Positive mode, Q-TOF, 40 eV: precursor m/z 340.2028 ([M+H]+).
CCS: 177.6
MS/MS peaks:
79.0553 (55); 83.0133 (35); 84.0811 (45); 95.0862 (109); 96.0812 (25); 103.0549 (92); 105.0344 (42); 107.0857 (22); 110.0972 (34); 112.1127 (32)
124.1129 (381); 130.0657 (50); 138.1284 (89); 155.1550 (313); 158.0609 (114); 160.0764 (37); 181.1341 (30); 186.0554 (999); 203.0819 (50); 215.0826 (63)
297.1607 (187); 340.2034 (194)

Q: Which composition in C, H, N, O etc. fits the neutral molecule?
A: C20H25N3O2
Q: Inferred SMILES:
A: CN1CCCC1C1CCCN1C(=O)Cc1coc(-c2ccccc2)n1
Q: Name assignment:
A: 1-{1'-methyl-[2,2'-bipyrrolidin]-1-yl}-2-(2-phenyl-1,3-oxazol-4-yl)ethan-1-one
